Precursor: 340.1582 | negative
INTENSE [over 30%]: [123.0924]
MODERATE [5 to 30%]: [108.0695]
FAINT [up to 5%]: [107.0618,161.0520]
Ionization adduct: [M-H]-. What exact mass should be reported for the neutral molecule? 341.1652. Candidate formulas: C18H20FN5O (+0.8 ppm), C10H27N7O2S2 (-3.8 ppm), C17H24FNO5 (+4.8 ppm); 37 CHNOPSFCl formulas within 10 ppm. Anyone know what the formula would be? C18H20FN5O. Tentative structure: Cc1n[nH]c(C(C)C)c1C(=O)NCc1ccc(-n2ccnc2)c(F)c1. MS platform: Bruker timsTOF Pro 2. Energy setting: 40 eV. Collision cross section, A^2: 192.2.
